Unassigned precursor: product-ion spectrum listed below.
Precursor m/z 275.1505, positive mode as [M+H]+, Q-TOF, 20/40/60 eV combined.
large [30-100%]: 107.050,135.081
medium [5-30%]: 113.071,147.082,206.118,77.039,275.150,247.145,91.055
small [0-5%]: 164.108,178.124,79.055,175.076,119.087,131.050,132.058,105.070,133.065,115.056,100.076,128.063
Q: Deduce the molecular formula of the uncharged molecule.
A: C14H18N4O2
Q: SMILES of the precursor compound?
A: CC(Cc1ccc(O)cc1)N(C)C(=O)Cn1ccnn1
